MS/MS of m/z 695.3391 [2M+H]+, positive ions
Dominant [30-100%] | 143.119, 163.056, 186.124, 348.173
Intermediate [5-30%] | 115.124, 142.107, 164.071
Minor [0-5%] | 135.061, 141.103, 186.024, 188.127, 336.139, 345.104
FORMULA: C18H22FN3O3
FRAGMENTS: 186.124 C8H16N3O2+; 143.119 C7H15N2O+; 141.103 C7H13N2O+; 115.124 C6H15N2+
GROUPS: lactam, urea, benzene ring, furan, aryl fluoride
SMILES: CCN1CCCN(C(=O)NC(C)c2cc3cccc(F)c3o2)CC1=O
INSTRUMENT: Bruker timsTOF Pro 2
COLLISION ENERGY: 20/40/60 eV combined
CCS: 242.3
